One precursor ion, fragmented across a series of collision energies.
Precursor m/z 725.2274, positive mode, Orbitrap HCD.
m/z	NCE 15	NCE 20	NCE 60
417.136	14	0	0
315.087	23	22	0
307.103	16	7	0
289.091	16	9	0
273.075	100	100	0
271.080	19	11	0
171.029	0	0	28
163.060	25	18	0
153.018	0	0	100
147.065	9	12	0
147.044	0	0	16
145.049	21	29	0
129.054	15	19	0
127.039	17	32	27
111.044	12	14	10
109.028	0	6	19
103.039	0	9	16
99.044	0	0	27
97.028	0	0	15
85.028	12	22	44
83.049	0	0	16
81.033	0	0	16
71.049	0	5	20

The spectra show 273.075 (C15H13O5+) as the strongest signal at low energy, with 153.018 (C7H5O4+) taking its place at high energy.
Adduct	[M+H]+
Fragments	315.087 C17H15O6+; 307.103 C12H19O9+; 289.091 C12H17O8+; 273.075 C15H13O5+; 271.080 C12H15O7+; 171.029 C7H7O5+; 163.060 C6H11O5+; 153.018 C7H5O4+
Formula	C33H40O18
Np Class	Shikimates and Phenylpropanoids / Flavonoids / Flavanones
Smiles	CC1OC(OC2C(Oc3cc(O)c4c(c3)OC(c3ccc(O)cc3)CC4=O)OC(COC(=O)CC(C)(O)CC(=O)O)C(O)C2O)C(O)C(O)C1O
Name	Melitidin
Reported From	Citrus reticulata, Citrus deliciosa
